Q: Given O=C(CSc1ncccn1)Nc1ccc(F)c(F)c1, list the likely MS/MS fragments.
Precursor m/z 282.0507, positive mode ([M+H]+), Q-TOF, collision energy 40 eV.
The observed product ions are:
 Peak m/z Intensity
  125.017       100
   98.006        30
  127.014         5
   84.986         4
  153.012         3
   81.045         3
  142.047         3
   79.029         2
Ion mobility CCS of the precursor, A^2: 160.5
